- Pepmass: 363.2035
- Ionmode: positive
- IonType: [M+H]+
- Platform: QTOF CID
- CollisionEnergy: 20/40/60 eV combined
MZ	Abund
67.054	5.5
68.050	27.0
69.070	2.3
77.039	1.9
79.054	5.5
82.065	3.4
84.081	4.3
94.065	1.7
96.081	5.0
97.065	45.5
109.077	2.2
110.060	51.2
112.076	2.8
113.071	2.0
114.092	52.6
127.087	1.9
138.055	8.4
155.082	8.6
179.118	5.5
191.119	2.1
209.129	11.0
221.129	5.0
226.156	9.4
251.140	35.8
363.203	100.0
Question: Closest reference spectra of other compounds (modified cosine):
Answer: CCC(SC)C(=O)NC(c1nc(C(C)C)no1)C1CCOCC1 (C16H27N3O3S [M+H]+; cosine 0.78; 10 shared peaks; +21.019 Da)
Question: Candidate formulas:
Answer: C18H26N4O4 (+2.3 ppm), C11H23FN10O3 (+6.5 ppm), C14H28FN6O2P (-9.2 ppm), C14H22N10O2 (+9.7 ppm); 41 CHNOPSFCl formulas within 10 ppm
Question: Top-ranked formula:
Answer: C18H26N4O4
Question: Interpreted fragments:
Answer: 251.140 C13H19N2O3+, 114.092 C6H12NO+, 110.060 C6H8NO+, 97.065 C6H9O+, 68.050 C4H6N+
Question: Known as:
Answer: 2-(3,5-dimethyl-1,2-oxazol-4-yl)-N-[(oxan-4-yl)[3-(propan-2-yl)-1,2,4-oxadiazol-5-yl]methyl]acetamide
Question: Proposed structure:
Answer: N(C(=O)Cc1c(C)noc1C)C(c1nc(C(C)C)no1)C1CCOCC1
